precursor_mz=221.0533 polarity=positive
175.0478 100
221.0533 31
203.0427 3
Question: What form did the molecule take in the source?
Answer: [M+H]+
Question: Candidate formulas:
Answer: C8H7F3N2O2 (+0.3 ppm), C10H11ClF2O (-2.8 ppm), C5H8F4N2O3 (-4.9 ppm); 7 CHNOPSFCl formulas within 5 ppm
Question: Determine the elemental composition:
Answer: C8H7F3N2O2
Question: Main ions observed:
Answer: 175.0478 C7H6F3N2+
Question: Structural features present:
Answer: carboxylic acid; pyridine; trifluoromethyl
Question: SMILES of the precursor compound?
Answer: O=C(O)CNc1ccc(C(F)(F)F)cn1
Question: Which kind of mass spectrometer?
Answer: Orbitrap ID-X
Question: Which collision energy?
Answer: NCE 20%
